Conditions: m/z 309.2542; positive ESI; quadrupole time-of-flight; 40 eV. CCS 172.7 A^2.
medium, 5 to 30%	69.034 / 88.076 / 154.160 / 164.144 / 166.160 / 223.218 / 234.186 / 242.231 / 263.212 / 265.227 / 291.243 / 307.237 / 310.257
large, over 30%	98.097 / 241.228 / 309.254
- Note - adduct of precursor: [M+H]+
- Neutral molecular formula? C18H32N2O2
- Structure, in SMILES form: O=C(C1CC1)N1CCCCCC1C1CCN(CCCO)CC1
